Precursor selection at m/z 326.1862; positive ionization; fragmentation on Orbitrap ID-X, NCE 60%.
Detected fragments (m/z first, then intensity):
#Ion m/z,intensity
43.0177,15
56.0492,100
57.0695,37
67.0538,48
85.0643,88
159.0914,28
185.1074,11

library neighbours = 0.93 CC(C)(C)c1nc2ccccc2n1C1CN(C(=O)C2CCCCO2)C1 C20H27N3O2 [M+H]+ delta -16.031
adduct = [M+H]+
formula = C19H23N3O2
diagnostic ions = 57.0695 = butyl cation
groups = amide, benzene ring, imidazole
smiles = O=C(C1CCOCC1)N1CC(n2c(C3CC3)nc3ccccc32)C1
